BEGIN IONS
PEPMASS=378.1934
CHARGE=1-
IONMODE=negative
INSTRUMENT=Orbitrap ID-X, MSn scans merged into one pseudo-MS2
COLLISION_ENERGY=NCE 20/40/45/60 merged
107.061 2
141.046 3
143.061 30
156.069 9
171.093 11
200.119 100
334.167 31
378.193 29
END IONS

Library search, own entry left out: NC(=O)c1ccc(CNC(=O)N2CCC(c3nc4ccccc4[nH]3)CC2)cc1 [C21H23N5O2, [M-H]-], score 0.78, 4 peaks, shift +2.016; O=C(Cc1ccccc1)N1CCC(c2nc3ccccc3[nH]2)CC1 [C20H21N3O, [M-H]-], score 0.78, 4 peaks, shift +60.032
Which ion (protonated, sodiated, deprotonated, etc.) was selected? [M-H]-
Possible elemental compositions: C21H25N5O2 (-0.4 ppm), C21H33NOS2 (+0.8 ppm), C14H30F4N3O2P (-1.3 ppm), C16H26ClN9 (+1.9 ppm); 22 CHNOPSFCl formulas within 5 ppm
Anyone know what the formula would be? C21H25N5O2
Label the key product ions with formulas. 334.167 C19H20N5O-, 200.119 C12H14N3-, 171.093 C11H11N2-, 156.069 C10H8N2-, 143.061 C9H7N2-
Give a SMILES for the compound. c1ccc2c(C3CCN(C(=O)c4n[nH]c5c4CC(C)OC5C)CC3)c[nH]c2n1
